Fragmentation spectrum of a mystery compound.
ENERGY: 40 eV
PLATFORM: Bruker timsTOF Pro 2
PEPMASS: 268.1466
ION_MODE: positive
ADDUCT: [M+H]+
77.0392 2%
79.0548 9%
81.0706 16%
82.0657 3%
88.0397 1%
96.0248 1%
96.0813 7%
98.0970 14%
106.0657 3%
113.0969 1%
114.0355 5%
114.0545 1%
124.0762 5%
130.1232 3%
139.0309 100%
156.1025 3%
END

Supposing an [M+H]+ ion, M works out to 268.1466 - 1.0073 = 267.1393 Da.
Mass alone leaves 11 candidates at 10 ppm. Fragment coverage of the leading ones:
C14H22NO2P +1.9 ppm, 97%
C13H18FN3O2 +3.8 ppm, 100%
C13H21N3OS -4.5 ppm, 96%
C16H17N3O +8.1 ppm, 96%
m/z 96.0248: C5H3FN+ (C13H18FN3O2); unassigned (C14H22NO2P).
C13H18FN3O2 was retained as the molecular formula: +3.8 ppm, RDBE 6, best fragment agreement.
MS2 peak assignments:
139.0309 C6H4FN2O+, loss of C7H15NO
124.0762 C7H10NO+, loss of C6H9FN2O
98.0970 C6H12N+, loss of C7H7FN2O2
96.0813 C6H10N+, loss of C7H9FN2O2
81.0706 C6H9+, loss of C7H10FN3O2
Proposed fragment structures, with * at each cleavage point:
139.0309 *C(=O)Nc1ccncc1F
124.0762 *CC1CCN(C(*)=O)CC1
98.0970 *CC1CCN(*)CC1
96.0813 *CC1CCN(*)CC1
Taken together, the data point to N1(C(=O)Nc2ccncc2F)CCC(COC)CC1 (C13H18FN3O2).
